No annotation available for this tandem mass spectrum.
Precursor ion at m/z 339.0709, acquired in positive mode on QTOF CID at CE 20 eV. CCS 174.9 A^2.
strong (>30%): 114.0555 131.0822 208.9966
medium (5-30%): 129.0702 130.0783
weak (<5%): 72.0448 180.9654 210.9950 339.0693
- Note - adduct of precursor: [M+H]+
- Provide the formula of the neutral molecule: C15H19BrN2O2
- Which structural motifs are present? amide, benzene ring, aryl bromide
- Annotation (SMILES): C1CCC1(NC(=O)CCNC(C)=O)c1cccc(Br)c1
